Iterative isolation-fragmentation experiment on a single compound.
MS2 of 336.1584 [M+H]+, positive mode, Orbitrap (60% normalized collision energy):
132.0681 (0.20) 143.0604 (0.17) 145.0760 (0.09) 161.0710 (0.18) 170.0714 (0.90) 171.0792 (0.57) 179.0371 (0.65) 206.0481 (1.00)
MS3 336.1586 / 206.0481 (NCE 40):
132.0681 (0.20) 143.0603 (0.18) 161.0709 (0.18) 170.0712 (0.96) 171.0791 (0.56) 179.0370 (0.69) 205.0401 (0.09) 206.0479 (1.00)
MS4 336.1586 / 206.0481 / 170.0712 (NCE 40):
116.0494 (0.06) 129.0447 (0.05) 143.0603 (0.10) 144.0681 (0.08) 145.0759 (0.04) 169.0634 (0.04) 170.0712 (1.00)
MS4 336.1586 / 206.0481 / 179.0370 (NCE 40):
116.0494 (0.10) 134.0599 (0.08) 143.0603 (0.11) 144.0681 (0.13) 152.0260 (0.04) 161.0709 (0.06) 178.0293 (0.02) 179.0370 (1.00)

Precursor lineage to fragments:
C16H23ClN5O+, minus C6H14N2O gives C10H9ClN3+, minus ClH gives C10H8N3+
C16H23ClN5O+, minus C6H14N2O gives C10H9ClN3+, minus CHN gives C9H8ClN2+
1. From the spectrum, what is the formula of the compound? C16H22ClN5O
2. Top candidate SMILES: CC(C)(C)CNC(=O)NCc1ccc(C)nc1-n1cc(Cl)cn1
